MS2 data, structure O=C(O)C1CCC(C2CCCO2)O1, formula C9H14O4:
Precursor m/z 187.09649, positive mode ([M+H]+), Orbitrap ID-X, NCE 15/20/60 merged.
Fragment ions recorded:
41.03842; 5 C3H5+
43.01767; 5 C2H3O+
55.01759; 46 C3H3O+
55.05396; 5 C4H7+
57.03323; 7 C3H5O+
67.05390; 7 C5H7+
71.04879; 13 C4H7O+
79.05386; 7 C6H7+
95.04882; 4 C6H7O+
95.08520; 10 C7H11+
97.06446; 84 C6H9O+
123.08013; 10 C8H11O+
141.09068; 100 C8H13O2+
169.08568; 8 C9H13O3+
187.09619; 37 C9H15O4+
